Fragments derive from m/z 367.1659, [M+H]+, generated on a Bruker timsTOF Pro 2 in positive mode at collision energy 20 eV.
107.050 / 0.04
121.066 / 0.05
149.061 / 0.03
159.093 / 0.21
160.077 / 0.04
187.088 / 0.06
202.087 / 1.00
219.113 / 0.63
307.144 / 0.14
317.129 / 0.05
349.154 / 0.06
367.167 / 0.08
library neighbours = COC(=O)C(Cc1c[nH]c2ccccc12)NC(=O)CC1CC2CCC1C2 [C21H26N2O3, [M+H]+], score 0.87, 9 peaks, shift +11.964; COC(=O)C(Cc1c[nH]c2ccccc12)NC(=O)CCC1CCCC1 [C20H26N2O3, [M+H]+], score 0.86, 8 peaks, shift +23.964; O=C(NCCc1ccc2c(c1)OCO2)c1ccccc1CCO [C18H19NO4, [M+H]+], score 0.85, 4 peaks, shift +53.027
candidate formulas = C21H22N2O4 (+1.8 ppm), C14H19FN8O3 (+6.0 ppm), C12H25F3N2O7 (-7.5 ppm); 80 CHNOPSFCl formulas within 10 ppm
formula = C21H22N2O4
smiles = COC(=O)C(Cc1c[nH]c2ccccc12)NC(=O)CCc1ccccc1O
